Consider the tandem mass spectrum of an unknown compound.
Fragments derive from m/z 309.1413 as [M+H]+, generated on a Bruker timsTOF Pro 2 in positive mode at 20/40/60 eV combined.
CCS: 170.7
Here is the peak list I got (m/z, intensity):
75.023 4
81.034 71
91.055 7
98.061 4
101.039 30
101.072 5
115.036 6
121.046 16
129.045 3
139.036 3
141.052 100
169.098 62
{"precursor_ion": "C16H19F2N2O2+", "formula": "C16H18F2N2O2", "rdbe": "8", "smiles": "CC(c1ccc(F)c(F)c1)N(C)CC(=O)NCc1ccco1"}
